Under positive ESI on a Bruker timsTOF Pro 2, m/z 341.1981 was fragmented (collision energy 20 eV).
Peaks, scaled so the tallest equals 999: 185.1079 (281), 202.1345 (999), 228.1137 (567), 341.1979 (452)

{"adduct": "[M+H]+", "neutral_mass": "340.1899", "candidate_formulas": "C11H26ClFN8O (+1.8 ppm), C19H24N4O2 (+2.6 ppm), C15H30ClFN2O3 (-6.1 ppm), C14H24F4N4O (+6.5 ppm), C16H28N4O2S (-7.3 ppm); 37 CHNOPSFCl formulas within 10 ppm", "formula": "C19H24N4O2", "fragments": "228.1137 C13H14N3O+; 202.1345 C12H16N3+; 185.1079 C12H13N2+", "name": "1-{7-oxabicyclo[2.2.1]heptan-2-yl}-3-{[1-(2-phenylethyl)-1H-imidazol-2-yl]methyl}urea", "smiles": "c1cccc(CCn2ccnc2CNC(=O)NC2CC3CCC2O3)c1"}
